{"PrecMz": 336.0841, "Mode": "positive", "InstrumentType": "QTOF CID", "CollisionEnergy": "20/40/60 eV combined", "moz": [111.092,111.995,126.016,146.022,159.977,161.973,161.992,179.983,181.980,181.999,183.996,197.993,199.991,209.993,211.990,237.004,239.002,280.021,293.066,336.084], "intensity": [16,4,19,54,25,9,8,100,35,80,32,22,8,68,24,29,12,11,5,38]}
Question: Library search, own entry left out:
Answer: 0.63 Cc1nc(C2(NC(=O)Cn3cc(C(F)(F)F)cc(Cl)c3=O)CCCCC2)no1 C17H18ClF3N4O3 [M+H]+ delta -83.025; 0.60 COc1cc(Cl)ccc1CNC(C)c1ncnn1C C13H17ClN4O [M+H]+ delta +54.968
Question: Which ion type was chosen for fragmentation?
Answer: [M+H]+
Question: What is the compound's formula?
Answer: C12H13ClF3N5O
Question: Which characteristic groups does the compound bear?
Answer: pyridine; trifluoromethyl; aryl chloride
Question: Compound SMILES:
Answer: CCCCn1nnnc1Cn1cc(C(F)(F)F)cc(Cl)c1=O
